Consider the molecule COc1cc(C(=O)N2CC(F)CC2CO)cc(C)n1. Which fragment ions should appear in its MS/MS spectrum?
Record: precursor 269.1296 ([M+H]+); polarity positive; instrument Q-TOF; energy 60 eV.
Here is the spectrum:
strong (>30%): 63.0235 94.0653 [C6H8N+]
medium (5-30%): 91.0565 [C4H8FO+] 123.0688
weak (<5%): 213.0671
